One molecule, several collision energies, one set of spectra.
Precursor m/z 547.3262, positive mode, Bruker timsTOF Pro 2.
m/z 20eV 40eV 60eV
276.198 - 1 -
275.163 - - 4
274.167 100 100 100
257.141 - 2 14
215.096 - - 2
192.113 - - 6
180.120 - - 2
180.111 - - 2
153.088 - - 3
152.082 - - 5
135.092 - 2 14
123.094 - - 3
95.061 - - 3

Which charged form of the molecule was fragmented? [2M+H]+. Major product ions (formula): 274.167 C14H20N5O+, 257.141 C14H17N4O+, 135.092 C8H11N2+. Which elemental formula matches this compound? C14H19N5O. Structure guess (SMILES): c1cn2c(n1)CCC(CNc1nccn(CC)c1=O)C2.
